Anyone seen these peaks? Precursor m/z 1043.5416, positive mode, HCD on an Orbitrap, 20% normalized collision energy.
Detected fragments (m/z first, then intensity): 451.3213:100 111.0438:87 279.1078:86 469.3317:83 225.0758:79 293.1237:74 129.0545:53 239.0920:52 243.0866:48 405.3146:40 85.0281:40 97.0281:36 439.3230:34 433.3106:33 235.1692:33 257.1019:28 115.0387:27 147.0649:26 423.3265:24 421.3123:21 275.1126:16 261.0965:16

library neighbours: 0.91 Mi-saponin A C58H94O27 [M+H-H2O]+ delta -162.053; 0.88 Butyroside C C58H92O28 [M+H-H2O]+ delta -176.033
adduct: [M+H-H2O]+
formula: C52H84O22
fragments: 469.3317 C30H45O4+; 451.3213 C30H43O3+; 293.1237 C12H21O8+; 279.1078 C11H19O8+; 111.0438 C6H7O2+
class: Prenol lipids / Triterpenoids
smiles: C1(C)(C)CCC2(C(=O)OC3OCC(O)C(O)C3OC3OC(C)C(OC4OCC(O)C(OC5OC(C)C(O)C(O)C5O)C4O)C(O)C3O)CCC3(C)C(=CCC4C5(C)CC(O)C(O)C(C)(CO)C5C(O)CC43C)C2C1
